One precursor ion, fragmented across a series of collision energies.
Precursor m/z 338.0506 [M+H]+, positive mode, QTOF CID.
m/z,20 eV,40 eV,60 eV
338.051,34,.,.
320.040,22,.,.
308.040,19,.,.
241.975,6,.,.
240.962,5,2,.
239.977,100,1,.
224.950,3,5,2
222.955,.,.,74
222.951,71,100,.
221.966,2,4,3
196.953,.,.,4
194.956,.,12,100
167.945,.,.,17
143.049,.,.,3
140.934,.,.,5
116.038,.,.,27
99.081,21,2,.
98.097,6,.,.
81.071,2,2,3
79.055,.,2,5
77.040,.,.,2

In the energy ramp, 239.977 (C8H7BrN3O+) starts as the base peak and 194.956 (C7H4BrN2+) ends as it.
fragments: 320.040 C14H15BrN3O+; 308.040 C13H15BrN3O+; 239.977 C8H7BrN3O+; 222.951 C8H4BrN2O+; 194.956 C7H4BrN2+; 116.038 C7H4N2+; 99.081 C6H11O+
formula: C14H16BrN3O2
smiles: O=C(NCC1(CCO)CC1)c1cc(Br)cc2[nH]cnc12
